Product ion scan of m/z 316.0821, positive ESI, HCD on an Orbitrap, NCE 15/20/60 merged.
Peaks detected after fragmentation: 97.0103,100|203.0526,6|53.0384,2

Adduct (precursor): [M+H]+. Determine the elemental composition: C17H17NOS2. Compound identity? N-[4-(2-thienylmethoxy)benzyl]-N-(2-thienylmethyl)amine. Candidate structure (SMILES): c1csc(CNCc2ccc(OCc3cccs3)cc2)c1.
